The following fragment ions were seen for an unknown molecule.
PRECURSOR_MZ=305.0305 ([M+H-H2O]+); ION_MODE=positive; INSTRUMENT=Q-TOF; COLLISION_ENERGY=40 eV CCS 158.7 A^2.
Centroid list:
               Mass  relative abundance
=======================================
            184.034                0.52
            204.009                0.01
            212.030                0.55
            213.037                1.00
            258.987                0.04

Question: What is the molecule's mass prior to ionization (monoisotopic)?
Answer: 322.0334
Question: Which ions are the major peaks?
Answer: 258.987 C13H7O2S2+; 213.037 C13H9OS+; 212.030 C13H8OS+; 184.034 C12H8S+
Question: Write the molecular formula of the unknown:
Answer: C15H14O4S2
Question: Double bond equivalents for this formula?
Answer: 9
Question: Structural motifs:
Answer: carboxylic acid; sulfone; benzene ring
Question: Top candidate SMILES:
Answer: CCS(=O)(=O)c1ccc(Sc2ccccc2C(=O)O)cc1
